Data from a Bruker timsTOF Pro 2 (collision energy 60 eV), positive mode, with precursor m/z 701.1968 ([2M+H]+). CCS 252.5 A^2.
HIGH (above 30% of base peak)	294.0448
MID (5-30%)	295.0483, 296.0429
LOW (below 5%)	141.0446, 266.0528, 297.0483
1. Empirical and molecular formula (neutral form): C16H16ClFN4O2
2. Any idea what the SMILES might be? O=C(Nc1ccc(Cl)c(C(=O)NC2CC2)c1)c1cnn(CCF)c1
3. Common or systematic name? N-[4-chloro-3-(cyclopropylcarbamoyl)phenyl]-1-(2-fluoroethyl)-1H-pyrazole-4-carboxamide
